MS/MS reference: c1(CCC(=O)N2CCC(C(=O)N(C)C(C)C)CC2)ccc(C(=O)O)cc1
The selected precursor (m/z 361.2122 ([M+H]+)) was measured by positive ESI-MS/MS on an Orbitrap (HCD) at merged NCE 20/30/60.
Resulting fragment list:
strong (>30%): 84.0805 [C5H10N+] 112.0755 [C6H10NO+] 131.0488 [C9H7O+] 315.2070 [C19H27N2O2+] 361.2118 [C20H29N2O4+]
medium (5-30%): 55.0540 [C4H7+] 56.0492 [C3H6N+] 72.0806 [C4H10N+] 74.0962 [C4H12N+] 94.0647 [C6H8N+] 103.0538 [C8H7+] 105.0695 [C8H9+] 149.0594 [C9H9O2+] 185.1649 [C10H21N2O+] 232.1334 [C14H18NO2+] 343.2015 [C20H27N2O3+]
weak (<5%): 121.0644 [C8H9O+] 159.0438 [C10H7O2+] 242.1176 [C15H16NO2+] 244.1334 [C15H18NO2+]
